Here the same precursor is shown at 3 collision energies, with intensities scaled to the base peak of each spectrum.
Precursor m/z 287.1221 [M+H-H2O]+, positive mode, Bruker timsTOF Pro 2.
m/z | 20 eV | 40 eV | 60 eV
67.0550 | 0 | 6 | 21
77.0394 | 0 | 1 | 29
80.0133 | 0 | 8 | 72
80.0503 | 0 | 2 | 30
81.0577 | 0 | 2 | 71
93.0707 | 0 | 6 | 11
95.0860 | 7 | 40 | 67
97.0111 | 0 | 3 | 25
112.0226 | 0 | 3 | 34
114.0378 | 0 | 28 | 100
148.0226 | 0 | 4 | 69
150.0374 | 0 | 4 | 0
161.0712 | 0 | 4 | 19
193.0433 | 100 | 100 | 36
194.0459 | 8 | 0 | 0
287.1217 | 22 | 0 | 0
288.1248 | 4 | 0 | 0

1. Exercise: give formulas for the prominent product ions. 193.0433 C9H9N2OS+; 161.0712 C9H9N2O+; 97.0111 C5H5S+; 95.0860 C7H11+; 93.0707 C7H9+; 80.0133 C4H2NO+; 67.0550 C5H7+
2. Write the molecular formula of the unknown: C16H20N2O2S
3. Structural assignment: Cc1ccc(-c2ccc(=O)n(CC3(O)CCCCC3)n2)s1
